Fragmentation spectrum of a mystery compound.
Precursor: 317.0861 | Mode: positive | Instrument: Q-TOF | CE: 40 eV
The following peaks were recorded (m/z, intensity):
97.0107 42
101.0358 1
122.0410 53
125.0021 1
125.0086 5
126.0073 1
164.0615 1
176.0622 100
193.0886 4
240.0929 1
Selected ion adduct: [M+H]+. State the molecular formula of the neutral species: C15H13FN4OS. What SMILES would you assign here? C(NC(=O)Cc1cccs1)c1nc(-c2ccc(F)cc2)n[nH]1.
